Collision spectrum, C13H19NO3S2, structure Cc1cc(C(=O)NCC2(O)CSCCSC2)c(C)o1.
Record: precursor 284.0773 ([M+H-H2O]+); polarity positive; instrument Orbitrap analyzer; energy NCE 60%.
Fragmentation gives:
43.0177 7
53.0383 6
81.0331 15
85.0102 4
99.0259 5
116.9823 5
123.0436 100
145.0136 6
